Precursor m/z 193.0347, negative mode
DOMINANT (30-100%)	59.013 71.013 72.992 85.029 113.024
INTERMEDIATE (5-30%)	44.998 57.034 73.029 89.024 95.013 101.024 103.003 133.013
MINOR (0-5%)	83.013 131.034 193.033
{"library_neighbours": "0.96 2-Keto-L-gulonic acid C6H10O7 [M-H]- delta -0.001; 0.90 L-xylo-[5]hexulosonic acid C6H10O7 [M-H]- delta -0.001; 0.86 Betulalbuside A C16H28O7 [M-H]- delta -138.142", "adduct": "[M-H]-", "formula": "C6H10O7", "fragments": "113.024 C5H5O3-; 85.029 C4H5O2-; 72.992 C2HO3-; 71.013 C3H3O2-; 59.013 C2H3O2-", "groups": "carboxylic acid; alcohol", "smiles": "C1(O)C(O)OC(C(=O)O)C(O)C1O", "name": "D-GalA", "reported_from": "Solanum lycopersicum, Eremurus turkestanicus, Eremurus roseolus, Eremurus luteus and others", "instrument": "Orbitrap ID-X", "collision_energy": "NCE 30%"}
